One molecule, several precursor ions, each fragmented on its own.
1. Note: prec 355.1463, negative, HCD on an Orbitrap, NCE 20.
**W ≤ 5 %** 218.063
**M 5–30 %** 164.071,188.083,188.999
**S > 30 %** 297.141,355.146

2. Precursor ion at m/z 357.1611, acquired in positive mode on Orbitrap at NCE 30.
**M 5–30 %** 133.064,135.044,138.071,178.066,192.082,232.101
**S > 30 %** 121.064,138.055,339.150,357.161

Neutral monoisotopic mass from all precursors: 356.1536 from 355.1463 as [M-H]-; 356.1538 from 357.1611 as [M+H]+.
Formula: C20H21FN2O3
Fragments: from the [M-H]- precursor, 297.141 C18H18FN2O-, 218.063 C12H9FNO2-, 164.071 C9H10NO2-
Smiles: Cc1ccc(OCC(=O)NCC2CC(=O)N(c3ccc(F)cc3)C2)cc1
